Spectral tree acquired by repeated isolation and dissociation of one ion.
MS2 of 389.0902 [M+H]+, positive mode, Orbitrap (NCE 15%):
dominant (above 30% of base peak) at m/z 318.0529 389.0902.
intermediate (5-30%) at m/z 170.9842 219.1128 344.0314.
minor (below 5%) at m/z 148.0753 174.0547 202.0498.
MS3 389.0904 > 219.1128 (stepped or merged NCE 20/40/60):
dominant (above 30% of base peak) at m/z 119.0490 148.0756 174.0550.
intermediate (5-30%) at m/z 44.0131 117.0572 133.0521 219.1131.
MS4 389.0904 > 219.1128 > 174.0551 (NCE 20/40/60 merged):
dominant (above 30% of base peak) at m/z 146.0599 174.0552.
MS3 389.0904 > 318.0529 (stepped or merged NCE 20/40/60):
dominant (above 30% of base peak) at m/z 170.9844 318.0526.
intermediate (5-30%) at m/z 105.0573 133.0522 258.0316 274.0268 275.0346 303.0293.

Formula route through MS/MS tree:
C19H18ClN2O5+ -(C7H3ClO3)-> C12H15N2O2+ -(C2H7N)-> C10H8NO2+
C19H18ClN2O5+ -(C3H5NO)-> C16H13ClNO4+
1. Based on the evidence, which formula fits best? C19H17ClN2O5
2. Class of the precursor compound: Benzenoids > Phenols > Benzenediols
3. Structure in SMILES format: CCNC(=O)c1noc(-c2cc(Cl)c(O)cc2O)c1-c1ccc(OC)cc1
